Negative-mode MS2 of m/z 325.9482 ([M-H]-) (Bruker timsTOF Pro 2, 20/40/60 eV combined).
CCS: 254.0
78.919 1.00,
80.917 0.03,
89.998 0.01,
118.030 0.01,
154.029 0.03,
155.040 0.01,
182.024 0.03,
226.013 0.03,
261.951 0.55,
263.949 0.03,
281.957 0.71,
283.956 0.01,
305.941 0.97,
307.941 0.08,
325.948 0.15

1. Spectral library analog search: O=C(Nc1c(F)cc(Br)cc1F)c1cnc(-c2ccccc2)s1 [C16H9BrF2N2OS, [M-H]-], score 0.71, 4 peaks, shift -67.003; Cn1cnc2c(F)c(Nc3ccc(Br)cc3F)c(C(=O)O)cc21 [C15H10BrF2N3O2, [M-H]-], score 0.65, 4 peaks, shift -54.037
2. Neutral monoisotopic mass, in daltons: 326.9542
3. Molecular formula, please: C12H7BrFNO4
4. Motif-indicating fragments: 78.919 = bromide
5. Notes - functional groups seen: carboxylic acid; amide; benzene ring; furan; aryl fluoride; aryl bromide
6. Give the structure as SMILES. o1cc(C(=O)Nc2cc(C(=O)O)ccc2F)cc1Br
7. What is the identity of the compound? 3-(5-bromofuran-3-amido)-4-fluorobenzoic acid
